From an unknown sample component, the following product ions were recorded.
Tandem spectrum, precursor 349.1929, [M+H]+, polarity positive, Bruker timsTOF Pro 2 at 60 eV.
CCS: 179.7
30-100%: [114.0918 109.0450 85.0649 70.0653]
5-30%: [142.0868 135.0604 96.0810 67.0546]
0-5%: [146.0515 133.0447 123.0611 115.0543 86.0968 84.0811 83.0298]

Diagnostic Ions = 109.0450 = fluorobenzyl
Formula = C19H25FN2O3
Groups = amide, lactam, alcohol, benzene ring, aryl fluoride
Smiles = O=C(CN1CCCCC(O)C1=O)NCC1(Cc2ccc(F)cc2)CC1
Name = N-({1-[(4-fluorophenyl)methyl]cyclopropyl}methyl)-2-(3-hydroxy-2-oxoazepan-1-yl)acetamide
